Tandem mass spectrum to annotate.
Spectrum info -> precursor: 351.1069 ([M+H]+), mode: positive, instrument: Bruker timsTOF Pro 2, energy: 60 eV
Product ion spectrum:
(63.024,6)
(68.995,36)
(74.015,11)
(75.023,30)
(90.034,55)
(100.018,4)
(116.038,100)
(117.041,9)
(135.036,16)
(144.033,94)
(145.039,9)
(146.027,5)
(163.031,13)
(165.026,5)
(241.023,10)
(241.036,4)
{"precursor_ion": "C16H14F3N4O2+", "formula": "C16H13F3N4O2", "groups": "benzene ring, trifluoromethyl", "smiles": "FC(F)(F)c1nc(-c2ccc(-c3nc(C4CCCC4)no3)cc2)no1"}
